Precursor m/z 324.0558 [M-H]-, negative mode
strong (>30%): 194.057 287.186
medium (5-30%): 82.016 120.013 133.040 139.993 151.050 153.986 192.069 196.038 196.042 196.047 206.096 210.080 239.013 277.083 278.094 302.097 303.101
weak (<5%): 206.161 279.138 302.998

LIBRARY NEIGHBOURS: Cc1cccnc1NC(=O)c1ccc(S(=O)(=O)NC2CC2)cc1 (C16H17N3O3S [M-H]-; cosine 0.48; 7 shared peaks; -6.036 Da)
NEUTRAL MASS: 325.0629
FORMULA: C14H13ClFN3O3
FRAGMENTS: 194.057 C8H8N3O3-; 151.050 C7H7N2O2-; 133.040 C7H5N2O-
SMILES: O=C(NC1COCC1Oc1cn[nH]c1)c1cccc(F)c1Cl
INSTRUMENT: Bruker timsTOF Pro 2
COLLISION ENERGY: stepped 20/40/60 eV
CCS: 178.9
